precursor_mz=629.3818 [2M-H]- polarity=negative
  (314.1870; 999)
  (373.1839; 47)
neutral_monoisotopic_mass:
315.1947
State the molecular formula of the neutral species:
C18H25N3O2
MS2 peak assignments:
314.1870 C18H24N3O2-
Rings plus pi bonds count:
8
Which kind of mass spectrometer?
Bruker timsTOF Pro 2
Energy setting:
20 eV
Collision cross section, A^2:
259.3
